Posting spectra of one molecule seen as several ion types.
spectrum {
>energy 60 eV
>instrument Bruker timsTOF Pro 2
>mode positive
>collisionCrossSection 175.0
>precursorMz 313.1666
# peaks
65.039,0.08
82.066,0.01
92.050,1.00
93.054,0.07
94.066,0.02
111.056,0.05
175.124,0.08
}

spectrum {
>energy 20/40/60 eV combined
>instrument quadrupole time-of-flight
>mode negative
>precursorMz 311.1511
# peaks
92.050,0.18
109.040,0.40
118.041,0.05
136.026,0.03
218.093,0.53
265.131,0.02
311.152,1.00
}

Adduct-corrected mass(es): 312.1593 from 313.1666 as [M+H]+, 312.1584 from 311.1511 as [M-H]-.
formula	C17H20N4O2
fragments	from the [M+H]+ precursor, 175.124 C11H15N2+, 111.056 C5H7N2O+, 92.050 C6H6N+, 65.039 C5H5+
smiles	c1ccnc(NC(=O)C2CCCCN2Cc2cccnc2)c1O
